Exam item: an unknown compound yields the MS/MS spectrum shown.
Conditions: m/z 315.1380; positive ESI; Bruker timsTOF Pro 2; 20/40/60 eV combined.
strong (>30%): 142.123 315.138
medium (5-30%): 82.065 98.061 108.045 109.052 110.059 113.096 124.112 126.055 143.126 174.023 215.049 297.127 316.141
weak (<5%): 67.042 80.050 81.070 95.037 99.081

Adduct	[M+H]+
Formula	C14H22N2O4S
Smiles	COc1cncc(S(=O)(=O)N2CCC(O)CC(C)(C)C2)c1
